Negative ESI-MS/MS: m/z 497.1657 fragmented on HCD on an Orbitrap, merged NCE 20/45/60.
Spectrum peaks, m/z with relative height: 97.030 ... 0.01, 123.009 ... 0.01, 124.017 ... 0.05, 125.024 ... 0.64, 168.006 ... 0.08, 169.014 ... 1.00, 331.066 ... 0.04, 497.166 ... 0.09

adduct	[M-H]-
candidate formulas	C23H30O12 (-1.5 ppm), C16H26F4N10S2 (+2.1 ppm), C15H32ClFN4O11 (-2.1 ppm), C34H27O2P (-3.8 ppm), C19H30Cl2F6N4 (-4.4 ppm); 196 CHNOPSFCl formulas within 5 ppm
formula	C23H30O12
smiles	CC(C)(O)C1CC=C(C(=O)OCC2OC(Oc3cc(C(=O)O)cc(O)c3O)C(O)C(O)C2O)CC1
name	cypellocarpin A
